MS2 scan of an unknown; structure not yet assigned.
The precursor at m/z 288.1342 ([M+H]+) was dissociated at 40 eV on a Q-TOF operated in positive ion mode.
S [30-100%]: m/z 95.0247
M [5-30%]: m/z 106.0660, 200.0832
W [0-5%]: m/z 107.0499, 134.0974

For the [M+H]+ case the neutral comes to 288.1342 - 1.0073 = 287.1269 Da.
Formula: C15H17N3O3, -0.2 ppm, RDBE 9 (one of 28 candidates at 10 ppm).
With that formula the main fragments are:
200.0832 C11H10N3O+, loss of C4H8O2
134.0974 C9H12N+, loss of C6H6N2O3
106.0660 C7H8N+, loss of C8H10N2O3
95.0247 C4H3N2O+, loss of C11H15NO2
Rough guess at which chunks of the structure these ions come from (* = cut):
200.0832 *Cc1ccc(NC(=O)c2cc[nH]n2)cc1
134.0974 *Nc1ccc(CC(*)C)cc1
106.0660 *Cc1ccc(N*)cc1
95.0247 *C(=O)c1cc[nH]n1
Structure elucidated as COC(=O)C(C)Cc1ccc(NC(=O)c2cc[nH]n2)cc1; its formula is C15H17N3O3.
